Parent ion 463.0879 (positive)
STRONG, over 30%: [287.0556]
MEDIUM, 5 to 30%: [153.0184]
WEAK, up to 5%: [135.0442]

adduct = [M+H]+
neutral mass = 462.0798
candidate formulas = C21H18O12 (+1.7 ppm), C19H20F2O9S (+2.2 ppm), C13H20ClF5N2O8 (-4.8 ppm); 211 CHNOPSFCl formulas within 5 ppm
formula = C21H18O12
fragments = 287.0556 C15H11O6+; 153.0184 C7H5O4+
diagnostic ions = 153.0184 = flavonoid A-ring RDA ion (1,3A+)
np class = Shikimates and Phenylpropanoids / Flavonoids
groups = carboxylic acid, phenol, alcohol, glycoside, benzene ring
smiles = O=C(O)C1OC(Oc2cc(O)c3c(=O)cc(-c4ccc(O)c(O)c4)oc3c2)C(O)C(O)C1O
name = Luteolin-7-glucuronide
instrument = Orbitrap ID-X
collision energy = NCE 60%
